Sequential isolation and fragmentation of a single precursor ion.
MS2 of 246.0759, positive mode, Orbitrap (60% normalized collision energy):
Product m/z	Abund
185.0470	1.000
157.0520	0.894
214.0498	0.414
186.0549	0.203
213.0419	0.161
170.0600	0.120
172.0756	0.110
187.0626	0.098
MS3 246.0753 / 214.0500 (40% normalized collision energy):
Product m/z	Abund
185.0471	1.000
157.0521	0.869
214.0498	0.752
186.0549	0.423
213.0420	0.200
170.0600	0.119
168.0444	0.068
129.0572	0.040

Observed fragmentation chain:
C13H12NO4+, minus CH4O gives C12H8NO3+
Ionization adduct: [M+H]+. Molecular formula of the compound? C13H11NO4. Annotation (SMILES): COc1ccccc1-n1cc(C(=O)O)ccc1=O.
